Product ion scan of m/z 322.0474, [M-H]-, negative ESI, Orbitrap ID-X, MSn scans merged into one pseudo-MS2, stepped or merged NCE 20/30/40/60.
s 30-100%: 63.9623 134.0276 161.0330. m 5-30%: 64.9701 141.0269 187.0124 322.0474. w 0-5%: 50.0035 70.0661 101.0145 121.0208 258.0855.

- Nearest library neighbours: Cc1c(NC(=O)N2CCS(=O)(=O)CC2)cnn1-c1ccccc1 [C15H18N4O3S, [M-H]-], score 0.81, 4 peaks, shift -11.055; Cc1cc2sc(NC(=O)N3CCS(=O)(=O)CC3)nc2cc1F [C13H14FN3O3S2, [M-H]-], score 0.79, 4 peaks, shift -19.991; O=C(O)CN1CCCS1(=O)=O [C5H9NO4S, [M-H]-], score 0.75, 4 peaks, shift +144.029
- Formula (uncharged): C11H12F3N3O3S
- Total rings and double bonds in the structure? 6
- Can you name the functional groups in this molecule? sulfone; urea; pyridine; trifluoromethyl
- Translate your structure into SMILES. O=C(Nc1ccc(C(F)(F)F)nc1)N1CCS(=O)(=O)CC1
